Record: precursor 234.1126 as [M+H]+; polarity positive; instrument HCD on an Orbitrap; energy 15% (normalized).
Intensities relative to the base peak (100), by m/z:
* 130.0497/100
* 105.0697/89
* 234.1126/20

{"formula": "C13H15NO3", "smiles": "CC(c1ccccc1)N1CC(C(=O)O)CC1=O"}
